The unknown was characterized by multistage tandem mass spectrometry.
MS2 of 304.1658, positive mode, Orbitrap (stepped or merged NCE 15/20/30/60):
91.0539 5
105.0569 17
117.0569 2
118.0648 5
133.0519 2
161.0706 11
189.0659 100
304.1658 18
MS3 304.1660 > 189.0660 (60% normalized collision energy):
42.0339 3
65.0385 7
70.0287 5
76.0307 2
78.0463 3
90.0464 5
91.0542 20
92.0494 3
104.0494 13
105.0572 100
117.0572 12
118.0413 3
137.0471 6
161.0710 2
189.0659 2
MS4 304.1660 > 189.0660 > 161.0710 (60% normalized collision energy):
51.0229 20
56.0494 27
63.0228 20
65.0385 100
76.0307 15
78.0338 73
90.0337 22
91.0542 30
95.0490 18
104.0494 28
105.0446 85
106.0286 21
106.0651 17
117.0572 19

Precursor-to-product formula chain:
C16H22N3O3+ -(C6H13NO)-> C10H9N2O2+ -(CO)-> C9H9N2O+
Question: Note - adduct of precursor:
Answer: [M+H]+
Question: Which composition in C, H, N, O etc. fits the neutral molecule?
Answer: C16H21N3O3
Question: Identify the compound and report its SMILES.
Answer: CC1CCOCCN1C(=O)c1ccc(N2CCNC2=O)cc1
